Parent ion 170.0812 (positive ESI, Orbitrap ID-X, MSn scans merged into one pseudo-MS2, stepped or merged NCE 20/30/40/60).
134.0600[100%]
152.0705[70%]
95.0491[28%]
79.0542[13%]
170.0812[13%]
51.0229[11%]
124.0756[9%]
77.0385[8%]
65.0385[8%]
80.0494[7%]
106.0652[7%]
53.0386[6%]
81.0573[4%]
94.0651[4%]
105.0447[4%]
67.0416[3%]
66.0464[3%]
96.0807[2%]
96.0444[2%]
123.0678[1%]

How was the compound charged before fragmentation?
[M+H]+
Which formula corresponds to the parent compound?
C8H11NO3
Precursor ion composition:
C8H12NO3+
Q: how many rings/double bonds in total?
4
NPClassifier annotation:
Alkaloids; Nicotinic acid alkaloids
What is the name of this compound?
pyridoxine
Output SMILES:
Cc1ncc(CO)c(CO)c1O
Which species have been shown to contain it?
Homo sapiens, Escherichia coli
